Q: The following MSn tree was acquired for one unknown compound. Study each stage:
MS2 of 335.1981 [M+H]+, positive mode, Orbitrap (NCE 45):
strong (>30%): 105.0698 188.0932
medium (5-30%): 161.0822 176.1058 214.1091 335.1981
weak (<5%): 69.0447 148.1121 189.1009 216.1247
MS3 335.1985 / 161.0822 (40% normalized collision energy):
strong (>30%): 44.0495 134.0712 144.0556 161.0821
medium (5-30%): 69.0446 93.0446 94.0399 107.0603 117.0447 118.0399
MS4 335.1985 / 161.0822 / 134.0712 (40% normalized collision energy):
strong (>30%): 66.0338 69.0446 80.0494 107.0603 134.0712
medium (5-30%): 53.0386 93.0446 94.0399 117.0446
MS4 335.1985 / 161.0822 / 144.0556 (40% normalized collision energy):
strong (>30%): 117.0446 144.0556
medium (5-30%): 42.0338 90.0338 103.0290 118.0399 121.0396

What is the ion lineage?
C19H23N6+, minus C11H14N2 gives C8H9N4+, minus CHN gives C7H8N3+
C19H23N6+, minus C11H14N2 gives C8H9N4+, minus H3N gives C8H6N3+
What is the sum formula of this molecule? C19H22N6
Tentative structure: c1ccc(CCN2CCN(c3cc(-n4ccnc4)ncn3)CC2)cc1
